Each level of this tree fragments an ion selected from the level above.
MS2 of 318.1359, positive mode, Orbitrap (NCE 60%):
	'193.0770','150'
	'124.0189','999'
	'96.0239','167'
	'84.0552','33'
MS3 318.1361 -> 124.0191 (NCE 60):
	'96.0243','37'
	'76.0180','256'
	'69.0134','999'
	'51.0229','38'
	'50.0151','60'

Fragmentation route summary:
C15H17FN5O2+ -(C9H14N4O)-> C6H3FNO+
What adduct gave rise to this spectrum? [M+H]+. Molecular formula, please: C15H16FN5O2. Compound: N-{1-[1-(3-fluoropyridine-4-carbonyl)pyrrolidin-3-yl]-1H-pyrazol-4-yl}acetamide. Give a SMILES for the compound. CC(=O)Nc1cnn(C2CCN(C(=O)c3ccncc3F)C2)c1.
